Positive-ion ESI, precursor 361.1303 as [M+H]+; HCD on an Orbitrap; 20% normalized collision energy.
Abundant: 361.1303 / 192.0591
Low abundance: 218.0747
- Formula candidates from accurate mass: C15H19F3N4OS (-0.4 ppm), C13H22F2O9 (-0.5 ppm), C11H23Cl2FN6O2 (-3.7 ppm), C12H21ClN8OS (-4.8 ppm); 51 CHNOPSFCl formulas within 5 ppm
- What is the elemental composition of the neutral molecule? C15H19F3N4OS
- Best-matching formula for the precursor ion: C15H20F3N4OS+
- SMILES: Cc1cc2c(N3CCN(CC(C)(O)C(F)(F)F)CC3)ncnc2s1
